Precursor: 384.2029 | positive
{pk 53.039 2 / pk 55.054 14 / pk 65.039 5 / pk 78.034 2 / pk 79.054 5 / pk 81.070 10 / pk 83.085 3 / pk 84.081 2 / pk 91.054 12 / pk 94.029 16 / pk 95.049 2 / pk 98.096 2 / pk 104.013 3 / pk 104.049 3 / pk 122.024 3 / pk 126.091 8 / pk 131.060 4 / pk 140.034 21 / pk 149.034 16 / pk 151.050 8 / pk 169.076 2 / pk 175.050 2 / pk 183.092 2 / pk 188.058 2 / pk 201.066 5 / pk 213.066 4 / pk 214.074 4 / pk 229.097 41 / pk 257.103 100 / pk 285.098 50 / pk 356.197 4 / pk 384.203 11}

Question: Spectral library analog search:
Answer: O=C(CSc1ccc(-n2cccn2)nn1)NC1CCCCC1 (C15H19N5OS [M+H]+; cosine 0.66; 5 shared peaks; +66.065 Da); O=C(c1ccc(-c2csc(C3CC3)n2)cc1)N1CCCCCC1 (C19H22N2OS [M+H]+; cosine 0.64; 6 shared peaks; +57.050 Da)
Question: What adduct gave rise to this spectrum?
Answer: [M+H]+
Question: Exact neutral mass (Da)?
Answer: 383.1957
Question: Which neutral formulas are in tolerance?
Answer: C20H25N5O3 (-0.3 ppm), C14H26N9O2P (+2.4 ppm), C15H25F4N5O2 (+3.1 ppm); 26 CHNOPSFCl formulas within 5 ppm
Question: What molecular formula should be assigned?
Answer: C20H25N5O3
Question: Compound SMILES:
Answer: CC1CCCN(C(=O)C(Cc2cn(-c3cncc(C(=O)O)c3)nn2)C2CC2)C1
Question: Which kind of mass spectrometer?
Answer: Orbitrap ID-X, MSn scans merged into one pseudo-MS2
Question: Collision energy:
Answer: stepped or merged NCE 20/30/40/60
